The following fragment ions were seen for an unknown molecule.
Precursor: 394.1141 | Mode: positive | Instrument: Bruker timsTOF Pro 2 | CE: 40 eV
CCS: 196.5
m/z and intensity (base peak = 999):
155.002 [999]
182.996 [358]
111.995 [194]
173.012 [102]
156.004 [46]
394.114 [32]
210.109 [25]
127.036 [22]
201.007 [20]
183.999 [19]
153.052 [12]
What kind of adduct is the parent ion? [M+H]+
Give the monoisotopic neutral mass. 393.1056
Formula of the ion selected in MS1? C19H19ClF2N3O2+
Which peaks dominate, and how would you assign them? 182.996 C7H4ClN2O2+
Note: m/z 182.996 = C7H4ClN2O2+
Molecular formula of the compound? C19H18ClF2N3O2
Unsaturation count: 11
Q: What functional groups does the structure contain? amide; benzene ring; pyridine; piperidine; aryl fluoride; aryl chloride
Candidate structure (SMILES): Fc1cc(CC2CCN(C(=O)c3ncc(C(N)=O)cc3Cl)CC2)ccc1F
